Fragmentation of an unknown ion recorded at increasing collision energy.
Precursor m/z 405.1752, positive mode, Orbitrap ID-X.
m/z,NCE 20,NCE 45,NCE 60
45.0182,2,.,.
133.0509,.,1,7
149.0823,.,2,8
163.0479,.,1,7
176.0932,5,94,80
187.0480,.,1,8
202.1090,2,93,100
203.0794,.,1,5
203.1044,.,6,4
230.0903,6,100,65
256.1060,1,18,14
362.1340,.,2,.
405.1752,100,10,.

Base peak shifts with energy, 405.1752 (C18H20F3N8+) first, then 202.1090 (C10H12N5+) at the top of the ramp.
Q: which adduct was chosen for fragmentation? [M+H]+. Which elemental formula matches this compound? C18H19F3N8. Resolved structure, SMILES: Cn1cnc2c(N3CCN(c4cc(C(F)(F)F)nc(C5CC5)n4)CC3)ncnc21.
